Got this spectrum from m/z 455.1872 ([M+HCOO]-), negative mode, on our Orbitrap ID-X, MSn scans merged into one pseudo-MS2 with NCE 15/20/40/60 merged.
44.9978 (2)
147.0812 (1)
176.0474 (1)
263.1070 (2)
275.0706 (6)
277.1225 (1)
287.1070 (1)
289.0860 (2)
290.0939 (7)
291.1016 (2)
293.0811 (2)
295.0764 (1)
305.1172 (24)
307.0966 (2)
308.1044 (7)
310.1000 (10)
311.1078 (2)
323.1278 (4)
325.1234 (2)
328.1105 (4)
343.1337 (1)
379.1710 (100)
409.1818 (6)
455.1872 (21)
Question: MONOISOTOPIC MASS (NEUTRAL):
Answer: 410.1905
Question: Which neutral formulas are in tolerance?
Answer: C18H35O6PS (-0.5 ppm), C11H30ClF2N8O2P (+1.0 ppm), C22H28F2O5 (-3.6 ppm), C15H28ClF5N4O (+4.4 ppm), C10H28F2N8O5S (+4.5 ppm); 60 CHNOPSFCl formulas within 5 ppm
Question: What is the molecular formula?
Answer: C22H28F2O5
Question: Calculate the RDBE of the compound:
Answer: 8
Question: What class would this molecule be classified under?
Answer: Hydroxysteroids
Question: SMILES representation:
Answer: CC1CC2C3CC(F)C4=CC(=O)C=CC4(C)C3(F)C(O)CC2(C)C1(O)C(=O)CO
